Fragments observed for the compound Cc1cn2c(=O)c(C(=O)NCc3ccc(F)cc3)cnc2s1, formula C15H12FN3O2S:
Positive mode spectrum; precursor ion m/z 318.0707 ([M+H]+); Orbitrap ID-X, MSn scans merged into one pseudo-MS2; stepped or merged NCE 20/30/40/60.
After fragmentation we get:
**MAJOR, above 30% of base peak** 83.029, 109.045, 125.017, 143.027, 193.006, 211.017
**MODERATE, 5-30%** 57.013, 59.029, 63.023, 70.995, 71.990, 98.006, 318.071
**MINOR, below 5%** 44.979, 73.011, 115.032
